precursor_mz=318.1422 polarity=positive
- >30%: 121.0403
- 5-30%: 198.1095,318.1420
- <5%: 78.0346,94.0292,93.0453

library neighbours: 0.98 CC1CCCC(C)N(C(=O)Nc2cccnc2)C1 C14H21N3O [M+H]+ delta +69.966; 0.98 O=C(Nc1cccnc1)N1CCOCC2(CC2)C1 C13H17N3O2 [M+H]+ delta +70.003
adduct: [M+H]+
neutral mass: 317.1340
candidate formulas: C9H24N3O7P (-0.8 ppm), C17H17F2N3O (+3.0 ppm), C9H16FN9O3 (-3.4 ppm), C12H23F3NO3P (-5.8 ppm), C16H25ClFNS (-9.8 ppm); 38 CHNOPSFCl formulas within 10 ppm
formula: C17H17F2N3O
precursor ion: C17H18F2N3O+
fragments: 198.1095 C11H14F2N+, 121.0403 C6H5N2O+
smiles: O=C(Nc1cccnc1)N1CCC(c2ccc(F)c(F)c2)CC1
instrument: Bruker timsTOF Pro 2
collision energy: stepped 20/40/60 eV
ccs: 182.6
